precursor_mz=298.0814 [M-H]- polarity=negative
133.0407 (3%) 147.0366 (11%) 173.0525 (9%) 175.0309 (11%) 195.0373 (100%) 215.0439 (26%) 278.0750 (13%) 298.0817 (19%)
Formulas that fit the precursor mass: C8H18FN5O2S2 (+0.3 ppm), C13H12F3N3O2 (+1.7 ppm), C15H13N3O4 (-6.5 ppm), C10H21NO5S2 (+8.6 ppm), C12H18N3O2PS (+9.8 ppm); 39 CHNOPSFCl formulas within 10 ppm. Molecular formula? C13H12F3N3O2. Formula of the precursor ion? C13H11F3N3O2-. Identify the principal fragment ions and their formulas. 278.0750 C13H10F2N3O2-, 215.0439 C9H6F3N2O-, 195.0373 C9H5F2N2O-. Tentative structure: Cc1cc(C(=O)Nc2ccccc2NCC(F)(F)F)on1. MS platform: Bruker timsTOF Pro 2. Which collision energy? 20 eV. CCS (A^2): 164.8.
